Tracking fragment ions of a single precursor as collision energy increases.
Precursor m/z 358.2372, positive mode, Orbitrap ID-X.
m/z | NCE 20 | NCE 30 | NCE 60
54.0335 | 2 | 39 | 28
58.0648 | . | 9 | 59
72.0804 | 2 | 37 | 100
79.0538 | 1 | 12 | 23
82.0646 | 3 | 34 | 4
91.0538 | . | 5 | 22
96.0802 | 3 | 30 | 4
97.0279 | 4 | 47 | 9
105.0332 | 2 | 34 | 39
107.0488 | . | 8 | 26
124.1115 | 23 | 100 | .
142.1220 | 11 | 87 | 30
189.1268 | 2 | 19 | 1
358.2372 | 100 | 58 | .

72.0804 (C4H10N+) becomes the base peak at high energy, while 358.2372 (C22H32NO3+) holds that role at low energy.
{"adduct": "[M+H]+", "fragments": "189.1268 C13H17O+, 142.1220 C8H16NO+, 124.1115 C8H14N+, 107.0488 C7H7O+, 105.0332 C7H5O+, 97.0279 C5H5O2+, 96.0802 C6H10N+, 91.0538 C7H7+", "formula": "C22H31NO3", "class": "Benzenoids > Benzene and substituted derivatives", "smiles": "CCN(CC)CC#CCOC(=O)C(O)(c1ccccc1)C1CCCCC1", "name": "oxybutynin"}
